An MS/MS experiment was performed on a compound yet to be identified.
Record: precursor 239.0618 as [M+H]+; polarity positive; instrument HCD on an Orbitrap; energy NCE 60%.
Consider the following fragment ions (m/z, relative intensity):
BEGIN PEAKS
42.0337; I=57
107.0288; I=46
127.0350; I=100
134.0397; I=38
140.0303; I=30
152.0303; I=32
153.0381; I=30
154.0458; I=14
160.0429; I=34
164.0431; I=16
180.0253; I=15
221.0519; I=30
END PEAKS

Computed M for [M+H]+: 239.0618 - 1.0073 = 238.0545
Only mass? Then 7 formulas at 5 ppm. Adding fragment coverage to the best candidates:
C6H9ClF2N6 0.0 ppm, 43%
C11H8F2N2O2 -3.6 ppm, 100%
C6H11FN4O3S +3.9 ppm, 53%
C11H8F2N2O2 explains m/z 221.0519 as C11H7F2N2O+, a fragment for which C6H11FN4O3S has no subformula.
Fragment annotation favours C11H8F2N2O2, with a -3.6 ppm error and RDBE of 8.
Fragment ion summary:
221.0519 C11H7F2N2O+, loss of water (H2O)
160.0429 C9H5FN2+, loss of C2H4FO2
Parts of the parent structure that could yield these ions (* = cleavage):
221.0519 *C(=O)c1cn(C)nc1-c1ccc(F)cc1F
Formula C11H8F2N2O2 - structure Cn1cc(C(=O)O)c(-c2ccc(F)cc2F)n1.
